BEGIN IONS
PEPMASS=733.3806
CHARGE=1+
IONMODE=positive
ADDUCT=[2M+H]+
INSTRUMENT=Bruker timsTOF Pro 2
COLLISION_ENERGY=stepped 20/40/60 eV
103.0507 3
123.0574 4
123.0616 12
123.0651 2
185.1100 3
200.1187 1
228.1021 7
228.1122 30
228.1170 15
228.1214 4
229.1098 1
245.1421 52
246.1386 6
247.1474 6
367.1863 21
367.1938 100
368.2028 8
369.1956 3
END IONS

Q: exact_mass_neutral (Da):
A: 366.1856
Q: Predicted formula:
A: C21H23FN4O
Q: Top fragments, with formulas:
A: 228.1122 C13H14N3O+
Q: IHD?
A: 12
Q: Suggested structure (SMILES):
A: CC(NC(=O)N1CCC(c2nc3ccccc3[nH]2)CC1)c1ccc(F)cc1
